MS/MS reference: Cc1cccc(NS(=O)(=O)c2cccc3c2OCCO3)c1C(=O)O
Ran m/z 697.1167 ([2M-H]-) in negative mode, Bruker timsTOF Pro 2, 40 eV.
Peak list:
Peak m/z	240.104	304.063	304.082	348.055
RA	2	9	3	100
ann	-	C15H14NO4S-	-	C16H14NO6S-
CCS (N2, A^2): 242.3
